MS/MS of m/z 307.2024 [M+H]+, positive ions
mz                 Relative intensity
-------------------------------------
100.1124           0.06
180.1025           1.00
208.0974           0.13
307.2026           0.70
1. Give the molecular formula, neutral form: C17H26N2O3
2. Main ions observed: 208.0974 C11H14NO3+, 180.1025 C10H14NO2+, 100.1124 C6H14N+
3. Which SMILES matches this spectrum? C1CCCC2C(=O)N(C(C)C(=O)N(CC)CC(=C)C)C(=O)C12
4. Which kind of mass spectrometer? Bruker timsTOF Pro 2
5. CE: 20 eV
6. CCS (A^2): 170.1
